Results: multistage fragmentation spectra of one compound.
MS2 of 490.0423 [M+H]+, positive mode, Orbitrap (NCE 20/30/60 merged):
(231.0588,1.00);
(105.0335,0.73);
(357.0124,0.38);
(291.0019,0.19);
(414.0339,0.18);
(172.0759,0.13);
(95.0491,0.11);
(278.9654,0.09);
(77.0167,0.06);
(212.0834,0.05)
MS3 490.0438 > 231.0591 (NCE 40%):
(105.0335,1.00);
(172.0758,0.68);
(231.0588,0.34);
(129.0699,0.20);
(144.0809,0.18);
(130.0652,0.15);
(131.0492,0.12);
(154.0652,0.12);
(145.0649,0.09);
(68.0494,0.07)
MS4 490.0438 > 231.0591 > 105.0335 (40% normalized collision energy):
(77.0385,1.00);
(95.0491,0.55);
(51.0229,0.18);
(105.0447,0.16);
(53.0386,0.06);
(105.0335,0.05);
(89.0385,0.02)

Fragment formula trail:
C21H21BrN3O4S+ -(C9H10BrNO3)-> C12H11N2OS+
Elemental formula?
C21H20BrN3O4S
Deduced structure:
COc1cc(C2NC(=S)NC(c3ccccc3)=C2C(C)=O)cc(Br)c1OCC(N)=O
